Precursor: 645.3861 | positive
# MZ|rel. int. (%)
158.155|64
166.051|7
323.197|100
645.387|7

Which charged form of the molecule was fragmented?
[2M+H]+
Which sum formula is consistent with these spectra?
C17H26N2O4
Connectivity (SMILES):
COCCC1CCCCN(C(=O)Cn2c(C)cc(O)cc2=O)C1
Assigned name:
4-hydroxy-1-{2-[3-(2-methoxyethyl)azepan-1-yl]-2-oxoethyl}-6-methyl-1,2-dihydropyridin-2-one
MS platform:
Bruker timsTOF Pro 2
Which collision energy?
20 eV
CCS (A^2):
251.8
